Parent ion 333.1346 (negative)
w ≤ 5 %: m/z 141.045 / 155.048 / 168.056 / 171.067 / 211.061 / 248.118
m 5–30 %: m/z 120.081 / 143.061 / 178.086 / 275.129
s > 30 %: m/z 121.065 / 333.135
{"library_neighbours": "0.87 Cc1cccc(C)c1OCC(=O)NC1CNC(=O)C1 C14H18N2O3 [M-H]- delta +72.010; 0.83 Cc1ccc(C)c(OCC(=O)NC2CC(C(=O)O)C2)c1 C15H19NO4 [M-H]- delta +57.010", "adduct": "[M-H]-", "formula": "C19H18N4O2", "precursor_ion": "C19H17N4O2-", "smiles": "Cc1cc(C)cc(OCC(=O)NN=Cc2cnc3ccccc3n2)c1", "name": "2-(3,5-dimethylphenoxy)-N'-(2-quinoxalinylmethylene)acetohydrazide", "instrument": "Orbitrap ID-X", "collision_energy": "NCE 20/30/60 merged"}
